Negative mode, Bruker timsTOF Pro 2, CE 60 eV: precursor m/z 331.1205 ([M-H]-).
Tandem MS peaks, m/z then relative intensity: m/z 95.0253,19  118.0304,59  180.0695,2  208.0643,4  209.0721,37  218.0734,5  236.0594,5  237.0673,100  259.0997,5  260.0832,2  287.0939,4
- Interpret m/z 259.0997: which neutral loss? C3H4O2
- Proposed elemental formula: C19H16N4O2
- Calc. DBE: 14
- Give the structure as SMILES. COc1cc2nc(-c3ccc(Oc4cnccn4)cc3)[nH]c2cc1C
- Known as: 5-methoxy-6-methyl-2-[4-(pyrazin-2-yloxy)phenyl]-1H-1,3-benzodiazole
